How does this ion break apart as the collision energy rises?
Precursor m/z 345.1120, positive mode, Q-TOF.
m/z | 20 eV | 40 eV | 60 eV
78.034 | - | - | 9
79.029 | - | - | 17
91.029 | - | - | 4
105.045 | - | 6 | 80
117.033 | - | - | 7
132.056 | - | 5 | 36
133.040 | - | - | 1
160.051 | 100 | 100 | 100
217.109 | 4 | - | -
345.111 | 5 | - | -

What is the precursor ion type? [M+H]+. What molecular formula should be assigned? C17H17ClN4O2. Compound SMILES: C(C)(CNC(=O)c1c(C)nn2cccnc12)Oc1ccc(Cl)cc1. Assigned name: N-[2-(4-chlorophenoxy)propyl]-2-methylpyrazolo[1,5-a]pyrimidine-3-carboxamide.
